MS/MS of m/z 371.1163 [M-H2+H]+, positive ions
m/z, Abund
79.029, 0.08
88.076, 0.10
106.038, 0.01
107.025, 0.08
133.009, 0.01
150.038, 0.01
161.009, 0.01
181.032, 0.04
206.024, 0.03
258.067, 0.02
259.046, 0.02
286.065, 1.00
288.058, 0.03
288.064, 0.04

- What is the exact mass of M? 372.1256
- What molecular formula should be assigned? C18H20N4O3S
- Top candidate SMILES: O=C(Nc1sc2c(c1C(=O)N1CCOCC1)CCCC2)c1cnccn1
- Identify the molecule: N-[3-(morpholine-4-carbonyl)-4,5,6,7-tetrahydro-1-benzothiophen-2-yl]pyrazine-2-carboxamide
- Instrument: Bruker timsTOF Pro 2
- Energy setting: 40 eV
